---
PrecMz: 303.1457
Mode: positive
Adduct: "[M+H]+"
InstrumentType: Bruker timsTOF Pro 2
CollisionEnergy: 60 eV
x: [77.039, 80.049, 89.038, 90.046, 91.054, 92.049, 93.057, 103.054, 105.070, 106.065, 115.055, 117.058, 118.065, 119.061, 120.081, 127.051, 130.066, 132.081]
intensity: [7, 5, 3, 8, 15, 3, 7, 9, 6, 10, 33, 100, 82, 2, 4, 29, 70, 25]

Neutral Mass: 302.1379
Precursor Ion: C15H19N4O3+
Fragments: 130.066 C9H8N+; 127.051 C5H7N2O2+; 118.065 C8H8N+; 117.058 C8H7N+; 115.055 C9H7+
Formula: C15H18N4O3
Rdbe: 9
Groups: amide; imide; urea; pyridine; pyrrolidine
Smiles: CN1C(=O)CN(CC(=O)N2CCCC2c2cccnc2)C1=O
Name: 3-methyl-1-{2-oxo-2-[2-(pyridin-3-yl)pyrrolidin-1-yl]ethyl}imidazolidine-2,4-dione
